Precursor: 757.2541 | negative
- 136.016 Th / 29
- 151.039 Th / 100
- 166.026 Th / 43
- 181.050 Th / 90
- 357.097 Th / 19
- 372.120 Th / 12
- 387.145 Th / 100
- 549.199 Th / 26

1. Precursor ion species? [M+HCOO]-
2. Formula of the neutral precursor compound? C33H44O17
3. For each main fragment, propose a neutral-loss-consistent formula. 387.145 C21H23O7-; 372.120 C20H20O7-; 357.097 C19H17O7-; 181.050 C9H9O4-; 151.039 C8H7O3-
4. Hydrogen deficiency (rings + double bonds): 12
5. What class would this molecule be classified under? Lignans, neolignans and related compounds / Lignan glycosides
6. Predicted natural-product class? Shikimates and Phenylpropanoids > Lignans > Furofuranoid lignans
7. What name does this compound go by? (+)-Medioresinol Di-O-
8. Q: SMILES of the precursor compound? COc1cc(C2OCC3C(c4cc(OC)c(OC5OC(CO)C(O)C(O)C5O)c(OC)c4)OCC23)ccc1OC1OC(CO)C(O)C(O)C1O
9. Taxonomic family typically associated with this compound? Araliaceae
10. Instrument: Orbitrap ID-X
11. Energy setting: stepped or merged NCE 15/20/60
